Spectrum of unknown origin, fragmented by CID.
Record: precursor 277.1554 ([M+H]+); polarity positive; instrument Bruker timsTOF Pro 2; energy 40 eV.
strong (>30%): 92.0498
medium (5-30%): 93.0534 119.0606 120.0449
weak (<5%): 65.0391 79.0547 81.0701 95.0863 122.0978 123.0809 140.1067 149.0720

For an [M+H]+ ion, the uncharged species has mass 277.1554 - 1.0073 = 276.1481 Da.
Against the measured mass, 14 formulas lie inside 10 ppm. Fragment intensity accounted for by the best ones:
C8H20N8OS +0.2 ppm, 85%
C15H20N2O3 +2.6 ppm, 100%
C13H17FN6 -6.3 ppm, 95%
C9H21N6O2P +6.4 ppm, 90%
C8H17FN8O2 +8.2 ppm, 91%
Fragment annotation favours C15H20N2O3, with a +2.6 ppm error and RDBE of 7.
Identify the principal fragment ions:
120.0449 C7H6NO+, loss of C8H15NO2
119.0606 C7H7N2+, loss of C8H14O3
95.0863 C7H11+, loss of C8H10N2O3
92.0498 C6H6N+, loss of C9H15NO3
65.0391 C5H5+, loss of C10H16N2O3
Observed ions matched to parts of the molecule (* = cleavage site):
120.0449 *C(=O)c1cccc(C)n1
92.0498 *c1cccc(C)n1
Compound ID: 3-[1-(6-methylpyridine-2-carbonyl)piperidin-2-yl]propanoic acid; molecular formula C15H20N2O3; SMILES Cc1cccc(C(=O)N2CCCCC2CCC(=O)O)n1
